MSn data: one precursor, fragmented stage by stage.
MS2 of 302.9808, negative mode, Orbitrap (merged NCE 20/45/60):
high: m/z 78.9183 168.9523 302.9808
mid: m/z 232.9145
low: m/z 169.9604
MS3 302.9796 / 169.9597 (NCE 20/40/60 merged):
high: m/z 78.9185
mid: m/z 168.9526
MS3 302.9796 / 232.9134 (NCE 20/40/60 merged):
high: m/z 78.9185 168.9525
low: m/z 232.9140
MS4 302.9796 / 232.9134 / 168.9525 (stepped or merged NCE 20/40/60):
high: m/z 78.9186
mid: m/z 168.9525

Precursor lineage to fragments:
C10H12BrN2O2S-, minus C4H8N gives C6H4BrNO2S-, minus O2S gives C6H4BrN-
adduct: [M-H]-
formula: C10H13BrN2O2S
smiles: O=S(=O)(Nc1ccc(Br)cc1)N1CCCC1
